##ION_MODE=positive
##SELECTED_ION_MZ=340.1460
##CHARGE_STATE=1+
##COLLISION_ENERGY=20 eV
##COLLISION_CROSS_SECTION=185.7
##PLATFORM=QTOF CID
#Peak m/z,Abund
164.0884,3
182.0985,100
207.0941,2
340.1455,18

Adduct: [M+H]+
Neutral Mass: 339.1383
Formula: C19H18FN3O2
Precursor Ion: C19H19FN3O2+
Fragments: 182.0985 C10H13FNO+, 164.0884 C10H11FN+
Smiles: N#Cc1ccc(CNC(=O)N2CCOC(c3ccccc3F)C2)cc1
